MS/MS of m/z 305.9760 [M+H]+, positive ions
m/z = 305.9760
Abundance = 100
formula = C13H8BrNO3
instrument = Orbitrap ID-X
collision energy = 20% (normalized)
